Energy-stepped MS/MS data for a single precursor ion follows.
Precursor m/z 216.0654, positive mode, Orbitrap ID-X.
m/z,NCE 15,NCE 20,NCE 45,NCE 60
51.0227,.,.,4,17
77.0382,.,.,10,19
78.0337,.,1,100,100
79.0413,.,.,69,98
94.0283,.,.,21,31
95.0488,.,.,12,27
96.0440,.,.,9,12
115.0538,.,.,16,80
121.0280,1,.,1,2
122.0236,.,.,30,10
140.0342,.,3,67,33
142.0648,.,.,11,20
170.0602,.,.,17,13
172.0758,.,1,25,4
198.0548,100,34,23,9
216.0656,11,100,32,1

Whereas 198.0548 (C12H8NO2+) is the most intense fragment under gentle conditions, 78.0337 (C5H4N+) prevails under harsh ones.
adduct: [M+H]+
fragments: 198.0548 C12H8NO2+, 172.0758 C11H10NO+, 170.0602 C11H8NO+, 142.0648 C10H8N+, 140.0342 C6H6NO3+, 122.0236 C6H4NO2+, 96.0440 C5H6NO+, 95.0488 C6H7O+
formula: C12H9NO3
smiles: c1ccccc1Oc1cnccc1C(=O)O
name: 3-phenoxypyridine-4-carboxylic acid
